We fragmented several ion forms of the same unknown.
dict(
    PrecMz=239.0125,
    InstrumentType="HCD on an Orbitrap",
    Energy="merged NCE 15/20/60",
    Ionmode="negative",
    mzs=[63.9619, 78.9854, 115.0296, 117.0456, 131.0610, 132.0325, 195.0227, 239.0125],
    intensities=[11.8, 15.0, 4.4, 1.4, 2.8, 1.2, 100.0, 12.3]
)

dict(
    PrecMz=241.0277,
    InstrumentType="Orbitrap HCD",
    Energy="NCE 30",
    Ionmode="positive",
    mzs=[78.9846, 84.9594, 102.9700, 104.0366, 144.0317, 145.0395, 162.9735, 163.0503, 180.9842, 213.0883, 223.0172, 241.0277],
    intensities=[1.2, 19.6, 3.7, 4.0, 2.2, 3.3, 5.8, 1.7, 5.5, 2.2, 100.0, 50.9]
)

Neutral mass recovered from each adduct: 240.0198 from 239.0125 as [M-H]-, 240.0204 from 241.0277 as [M+H]+.
formula: C9H8N2O4S
fragments: from the [M+H]+ precursor, 223.0172 C9H7N2O3S+, 145.0395 C8H5N2O+
smiles: CS(=O)(=O)c1nc(C(=O)O)c2ccccn12
